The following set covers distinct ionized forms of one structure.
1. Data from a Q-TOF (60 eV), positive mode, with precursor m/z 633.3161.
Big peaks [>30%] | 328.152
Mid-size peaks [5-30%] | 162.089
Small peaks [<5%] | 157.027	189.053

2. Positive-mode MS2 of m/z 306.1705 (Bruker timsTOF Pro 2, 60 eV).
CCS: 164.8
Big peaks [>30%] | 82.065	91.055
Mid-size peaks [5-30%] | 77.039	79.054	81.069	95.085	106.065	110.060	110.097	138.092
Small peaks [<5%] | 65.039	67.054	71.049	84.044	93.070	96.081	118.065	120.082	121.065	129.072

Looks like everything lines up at 305.1634 from 633.3161 as [2M+Na]+; 305.1632 from 306.1705 as [M+H]+ neutral.
formula	C17H23NO4
fragments	from the [2M+Na]+ precursor, 328.152 C17H23NNaO4+, 189.053 C9H10NaO3+, 162.089 C8H13NNaO+, 157.027 C8H6NaO2+
smiles	COC(C(=O)N1CCCCC1CCC(=O)O)c1ccccc1
